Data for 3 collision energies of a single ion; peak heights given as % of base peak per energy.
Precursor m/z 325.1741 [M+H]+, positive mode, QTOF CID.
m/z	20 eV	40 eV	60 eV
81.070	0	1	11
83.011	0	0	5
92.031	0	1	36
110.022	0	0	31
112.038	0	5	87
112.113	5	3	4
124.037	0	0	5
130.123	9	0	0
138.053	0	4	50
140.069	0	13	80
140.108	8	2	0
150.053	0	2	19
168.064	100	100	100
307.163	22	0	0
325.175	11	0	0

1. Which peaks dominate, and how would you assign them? 307.163 C14H22F3N2O2+, 168.064 C6H9F3NO+, 150.053 C6H7F3N+, 140.069 C5H9F3N+, 138.053 C5H7F3N+, 112.038 C3H5F3N+, 110.022 C3H3F3N+, 92.031 C3H4F2N+
2. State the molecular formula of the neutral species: C14H23F3N2O3
3. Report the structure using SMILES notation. CN(CC1(O)CCCC1)C(=O)C1COCCN1CC(F)(F)F
